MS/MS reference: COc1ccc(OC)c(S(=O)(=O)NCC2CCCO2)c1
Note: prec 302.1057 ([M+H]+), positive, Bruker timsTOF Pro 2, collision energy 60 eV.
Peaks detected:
77.039 | 100% = C6H5+; 92.026 | 78% = C6H4O+; 94.041 | 15% = C6H6O+; 123.045 | 11% = C7H7O2+; 95.049 | 7% = C6H7O+; 79.054 | 6% = C6H7+; 79.018 | 6%; 107.013 | 5%; 122.037 | 4% = C7H6O2+; 107.049 | 4% = C7H7O+; 125.060 | 4% = C7H9O2+; 64.031 | 3% = C5H4+; 63.023 | 3%; 66.046 | 3% = C5H6+; 110.036 | 2%.
CCS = 163.9
